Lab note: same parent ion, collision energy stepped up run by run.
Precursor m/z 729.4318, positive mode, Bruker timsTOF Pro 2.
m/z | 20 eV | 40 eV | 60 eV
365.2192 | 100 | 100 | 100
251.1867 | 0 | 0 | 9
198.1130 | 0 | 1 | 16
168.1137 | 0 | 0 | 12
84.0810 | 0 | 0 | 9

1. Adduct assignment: [2M+H]+
2. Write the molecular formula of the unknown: C18H28N4O4
3. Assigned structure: CC(C)N(C)c1cnn(C2CCCN(C(=O)C3COCCO3)C2)c(=O)c1
